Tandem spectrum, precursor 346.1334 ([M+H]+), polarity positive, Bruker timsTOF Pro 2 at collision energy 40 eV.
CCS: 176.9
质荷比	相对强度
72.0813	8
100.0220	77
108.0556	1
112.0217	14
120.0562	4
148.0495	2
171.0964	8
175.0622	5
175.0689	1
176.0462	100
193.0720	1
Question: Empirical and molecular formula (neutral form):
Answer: C16H19N5O2S
Question: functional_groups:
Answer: amide, pyridine, pyrazole, thiazole
Question: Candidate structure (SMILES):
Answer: CC(C)N(CCc1nccs1)C(=O)c1cnc2c(cnn2C)c1O
